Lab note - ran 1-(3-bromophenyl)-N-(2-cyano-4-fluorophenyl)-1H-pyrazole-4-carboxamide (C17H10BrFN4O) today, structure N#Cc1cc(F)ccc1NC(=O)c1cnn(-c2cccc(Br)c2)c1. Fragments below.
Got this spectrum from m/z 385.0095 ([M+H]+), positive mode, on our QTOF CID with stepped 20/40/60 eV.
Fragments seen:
strong (>30%): 248.966 [C10H6BrN2O+] 385.010 [C17H11BrFN4O+]
medium (5-30%): 115.042 142.053 [C9H6N2+] 144.069 [C9H8N2+] 154.950 [C6H4Br+] 170.048 [C10H6N2O+] 181.960 187.030 [C10H4FN2O+] 193.960 221.955 222.987
Collision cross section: 191.2
